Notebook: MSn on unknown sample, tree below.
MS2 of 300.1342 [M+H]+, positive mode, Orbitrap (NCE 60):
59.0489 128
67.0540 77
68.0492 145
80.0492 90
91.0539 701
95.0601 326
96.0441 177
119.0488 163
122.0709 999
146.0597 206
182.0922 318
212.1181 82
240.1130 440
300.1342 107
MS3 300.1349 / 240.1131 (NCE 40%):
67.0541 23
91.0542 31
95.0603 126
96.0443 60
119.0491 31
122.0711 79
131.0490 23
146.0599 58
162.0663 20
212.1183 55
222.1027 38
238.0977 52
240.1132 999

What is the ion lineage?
C16H18N3O3+, minus C2H4O2 gives C14H14N3O+
formula: C16H17N3O3
smiles: COC(=O)C1CCn2c(nnc2C2Cc3ccccc3O2)C1
